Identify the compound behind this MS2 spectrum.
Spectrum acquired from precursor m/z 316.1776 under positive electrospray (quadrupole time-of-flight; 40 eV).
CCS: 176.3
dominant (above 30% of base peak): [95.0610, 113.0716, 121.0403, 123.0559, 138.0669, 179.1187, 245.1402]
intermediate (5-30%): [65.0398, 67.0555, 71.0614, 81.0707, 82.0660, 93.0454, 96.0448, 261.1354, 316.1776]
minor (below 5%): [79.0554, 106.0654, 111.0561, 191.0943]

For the [M+H]+ case the neutral comes to 316.1776 - 1.0073 = 315.1703 Da.
For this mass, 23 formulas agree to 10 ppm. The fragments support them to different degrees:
C13H22FN5O3 -1.1 ppm, 86%
C16H21N5O2 +2.5 ppm, 91%
C14H26N3O3P -2.7 ppm, 84%
In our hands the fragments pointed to C16H21N5O2: +2.5 ppm, RDBE 9.
How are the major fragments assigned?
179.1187 C10H15N2O+, loss of C6H7N3O
138.0669 C6H8N3O+, loss of C10H14N2O
123.0559 C6H7N2O+, loss of C10H15N3O
121.0403 C6H5N2O+, loss of C10H17N3O
113.0716 C5H9N2O+, loss of C11H13N3O
95.0610 C5H7N2+, loss of C11H15N3O2
93.0454 C5H5N2+, loss of C11H17N3O2
82.0660 C5H8N+, loss of C11H14N4O2
67.0555 C5H7+, loss of C11H15N5O2
Result: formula C16H21N5O2, SMILES CCc1nnc(CC2CCC(NC(=O)c3ccnnc3C)C2)o1
